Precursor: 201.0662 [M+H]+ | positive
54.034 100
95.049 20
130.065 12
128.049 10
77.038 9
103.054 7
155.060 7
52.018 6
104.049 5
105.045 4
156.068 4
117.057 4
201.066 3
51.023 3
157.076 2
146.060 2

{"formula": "C11H8N2O2", "groups": "carboxylic acid; benzene ring", "smiles": "O=C(O)c1cnnc(-c2ccccc2)c1", "instrument": "Orbitrap ID-X", "collision_energy": "NCE 60%"}
